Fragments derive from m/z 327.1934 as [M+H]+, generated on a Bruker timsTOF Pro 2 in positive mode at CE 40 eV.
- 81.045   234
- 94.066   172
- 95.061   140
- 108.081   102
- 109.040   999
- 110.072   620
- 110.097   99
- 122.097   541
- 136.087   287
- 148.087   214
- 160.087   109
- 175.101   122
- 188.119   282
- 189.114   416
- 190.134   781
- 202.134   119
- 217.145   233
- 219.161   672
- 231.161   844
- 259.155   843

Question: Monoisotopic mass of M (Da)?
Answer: 326.1855
Question: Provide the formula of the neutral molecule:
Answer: C17H22N6O
Question: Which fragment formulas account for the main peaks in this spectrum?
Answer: 259.155 C14H19N4O+, 231.161 C13H19N4+, 219.161 C12H19N4+, 190.134 C11H16N3+, 109.040 C5H5N2O+
Question: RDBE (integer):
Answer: 10
Question: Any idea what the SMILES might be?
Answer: O=C(Cn1ccnc1)N1CC(c2nc(C3CC3)n[nH]2)C(C2CC2)C1
